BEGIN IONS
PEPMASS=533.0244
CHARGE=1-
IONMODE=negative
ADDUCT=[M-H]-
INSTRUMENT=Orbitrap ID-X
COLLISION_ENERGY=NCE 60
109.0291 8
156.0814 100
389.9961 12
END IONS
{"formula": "C25H18Cl3FN2O4", "smiles": "Cc1cn(C(=O)c2c(-c3c(Cl)cc(Cl)cc3Cl)noc2C(C)(C)F)c2cccc(C=CC(=O)O)c12", "name": "Safusidenib"}
